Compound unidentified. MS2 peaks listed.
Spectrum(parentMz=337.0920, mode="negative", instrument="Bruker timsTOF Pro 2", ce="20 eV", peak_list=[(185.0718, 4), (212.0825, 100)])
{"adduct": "[M-H]-", "formula": "C15H13F3N4O2", "groups": "lactam; nitrile; urea; benzene ring; pyrrolidine; trifluoromethyl", "smiles": "N#CC1CN(C(=O)NCC(F)(F)F)CC12C(=O)Nc1ccccc12", "name": "4'-cyano-2-oxo-N-(2,2,2-trifluoroethyl)-1,2-dihydrospiro[indole-3,3'-pyrrolidine]-1'-carboxamide"}
